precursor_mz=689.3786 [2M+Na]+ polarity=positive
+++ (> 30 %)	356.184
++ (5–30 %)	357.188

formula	C19H27NO4
fragments	356.184 C19H27NNaO4+
instrument	Bruker timsTOF Pro 2
collision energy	20/40/60 eV combined
ccs	255.4
